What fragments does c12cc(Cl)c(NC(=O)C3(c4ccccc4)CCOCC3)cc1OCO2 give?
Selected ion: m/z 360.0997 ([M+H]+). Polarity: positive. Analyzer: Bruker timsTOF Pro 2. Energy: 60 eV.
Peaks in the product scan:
|peak_mz|Abundance|assignment|
|:---|:---|:---|
|91.0550|1.00|C7H7+|
|103.0548|0.44|C8H7+|
|131.0860|0.40|C10H11+|
|105.0705|0.30|C8H9+|
|128.0627|0.25|C10H8+|
|117.0702|0.20|C9H9+|
|115.0547|0.14|C9H7+|
|116.0623|0.12|C9H8+|
